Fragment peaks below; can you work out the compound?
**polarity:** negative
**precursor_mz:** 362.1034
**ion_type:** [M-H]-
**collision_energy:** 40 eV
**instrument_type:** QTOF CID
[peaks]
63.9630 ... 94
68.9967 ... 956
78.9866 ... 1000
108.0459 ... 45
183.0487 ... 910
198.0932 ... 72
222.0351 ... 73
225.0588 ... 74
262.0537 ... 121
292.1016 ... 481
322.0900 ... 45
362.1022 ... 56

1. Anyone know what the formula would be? C16H20F3NO3S
2. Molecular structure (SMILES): Cc1cc(S(C)(=O)=O)cc(C(=O)NC(C)(C2CC2)C(F)(F)F)c1C
3. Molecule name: N-(2-cyclopropyl-1,1,1-trifluoropropan-2-yl)-5-methanesulfonyl-2,3-dimethylbenzamide
